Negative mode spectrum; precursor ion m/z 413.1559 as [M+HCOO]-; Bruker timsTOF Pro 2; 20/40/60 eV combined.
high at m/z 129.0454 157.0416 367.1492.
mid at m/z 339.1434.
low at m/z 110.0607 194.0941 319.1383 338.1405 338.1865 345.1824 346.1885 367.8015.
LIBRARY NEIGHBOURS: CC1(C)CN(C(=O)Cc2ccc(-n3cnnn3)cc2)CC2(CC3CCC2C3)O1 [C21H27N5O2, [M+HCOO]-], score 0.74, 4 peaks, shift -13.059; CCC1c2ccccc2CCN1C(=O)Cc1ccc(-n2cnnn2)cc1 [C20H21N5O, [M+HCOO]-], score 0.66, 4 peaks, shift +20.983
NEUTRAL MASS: 368.1572
FORMULA: C16H19F3N6O
FRAGMENTS: 367.1492 C16H18F3N6O-; 110.0607 C6H8NO-
NEUTRAL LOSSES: CH2O2 (formic acid from the adduct) to 367.1492
GROUPS: amide; tertiary amine; benzene ring; piperazine; trifluoromethyl
SMILES: CC1CN(C(=O)Cc2ccc(-n3cnnn3)cc2)CCN1CC(F)(F)F
NAME: 1-[3-methyl-4-(2,2,2-trifluoroethyl)piperazin-1-yl]-2-[4-(1H-1,2,3,4-tetrazol-1-yl)phenyl]ethan-1-one
